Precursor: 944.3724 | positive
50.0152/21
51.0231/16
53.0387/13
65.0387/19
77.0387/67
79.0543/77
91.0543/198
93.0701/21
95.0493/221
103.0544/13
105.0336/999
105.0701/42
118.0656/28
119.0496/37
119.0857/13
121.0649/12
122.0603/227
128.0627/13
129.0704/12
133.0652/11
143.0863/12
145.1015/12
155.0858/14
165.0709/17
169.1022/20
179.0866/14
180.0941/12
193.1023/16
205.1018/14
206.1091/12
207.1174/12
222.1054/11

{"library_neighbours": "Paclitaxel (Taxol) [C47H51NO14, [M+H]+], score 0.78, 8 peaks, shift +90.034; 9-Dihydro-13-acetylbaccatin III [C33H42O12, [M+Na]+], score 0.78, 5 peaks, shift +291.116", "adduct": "[M+H]+", "neutral_mass": "943.3626", "formula": "C50H57NO17", "diagnostic_ions": "105.0336 = benzoyl; 91.0543 = benzyl/tropylium; 77.0387 = phenyl", "name": "10-Deacetyl-7-xylosyl Paclitaxel", "smiles": "CC(=O)OC12COC1CC(OC1OCC(O)C(O)C1O)C1(C)C(=O)C(O)C3=C(C)C(OC(=O)C(O)C(NC(=O)c4ccccc4)c4ccccc4)CC(O)(C(OC(=O)c4ccccc4)C21)C3(C)C", "main_family": "Taxaceae", "instrument": "Orbitrap ID-X", "collision_energy": "NCE 60"}
